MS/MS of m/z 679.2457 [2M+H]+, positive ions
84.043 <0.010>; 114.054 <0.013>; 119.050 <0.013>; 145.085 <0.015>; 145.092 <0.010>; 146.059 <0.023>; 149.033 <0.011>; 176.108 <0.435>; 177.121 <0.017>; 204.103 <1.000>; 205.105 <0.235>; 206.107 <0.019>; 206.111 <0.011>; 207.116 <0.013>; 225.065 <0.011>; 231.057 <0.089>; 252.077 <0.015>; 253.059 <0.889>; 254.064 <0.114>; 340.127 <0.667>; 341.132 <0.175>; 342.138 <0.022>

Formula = C16H16F3N3O2
Smiles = O=C(c1ccc(Cn2ccc(C(F)(F)F)n2)cc1)N1CC(CO)C1
Instrument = Bruker timsTOF Pro 2
Collision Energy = 60 eV
Ccs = 231.3
